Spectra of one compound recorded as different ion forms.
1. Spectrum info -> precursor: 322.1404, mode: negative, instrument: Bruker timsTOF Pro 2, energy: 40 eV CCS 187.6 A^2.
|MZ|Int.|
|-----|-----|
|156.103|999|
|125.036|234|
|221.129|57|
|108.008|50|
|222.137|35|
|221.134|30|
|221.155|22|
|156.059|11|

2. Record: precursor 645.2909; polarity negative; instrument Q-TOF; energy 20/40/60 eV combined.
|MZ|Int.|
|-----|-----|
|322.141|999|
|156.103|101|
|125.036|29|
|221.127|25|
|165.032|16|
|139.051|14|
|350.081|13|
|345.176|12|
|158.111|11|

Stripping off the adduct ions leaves 323.1477 from 322.1404 as [M-H]-; 323.1491 from 645.2909 as [2M-H]-.
Molecular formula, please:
C15H21N3O5
Annotate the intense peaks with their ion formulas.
from the [2M-H]- precursor, 322.141 C15H20N3O5-; 156.103 C8H14NO2-
Deduced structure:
Cn1c(=O)ccn(CC(=O)N2CCCC(CCC(=O)O)C2)c1=O
Which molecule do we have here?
3-{1-[2-(3-methyl-2,4-dioxo-1,2,3,4-tetrahydropyrimidin-1-yl)acetyl]piperidin-3-yl}propanoic acid
